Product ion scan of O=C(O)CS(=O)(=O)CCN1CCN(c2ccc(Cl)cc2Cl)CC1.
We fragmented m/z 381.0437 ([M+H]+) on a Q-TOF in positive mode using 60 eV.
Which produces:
228.022 | 19
212.999 | 5
200.003 | 20 <C9H8Cl2N+>
195.068 | 7 <C10H12ClN2+>
193.053 | 6 <C7H13O4S+>
188.003 | 100 <C8H8Cl2N+>
179.037 | 3 <C9H8ClN2+>
171.972 | 59 <C7H4Cl2N+>
167.038 | 5
166.032 | 7 <C8H8NOS+>
165.022 | 4 <C5H9O4S+>
164.027 | 3 <C9H7ClN+>
158.976 | 3 <C7H5Cl2+>
153.035 | 20
152.027 | 19 <C8H7ClN+>
151.018 | 3
144.961 | 5 <C6H3Cl2+>
118.066 | 8 <C8H8N+>
117.058 | 5 <C8H7N+>
